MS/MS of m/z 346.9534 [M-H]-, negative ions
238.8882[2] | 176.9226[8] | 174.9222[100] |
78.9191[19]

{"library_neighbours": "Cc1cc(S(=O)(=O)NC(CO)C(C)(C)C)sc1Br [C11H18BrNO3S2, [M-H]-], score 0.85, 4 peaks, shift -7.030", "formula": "C11H13BrN2O2S2", "fragments": "174.9222 C5H4BrS-, 78.9191 Br-", "smiles": "Cc1cc(S(=O)(=O)NC2(C#N)CC2(C)C)sc1Br", "instrument": "Bruker timsTOF Pro 2", "collision_energy": "40 eV", "ccs": "165.8"}
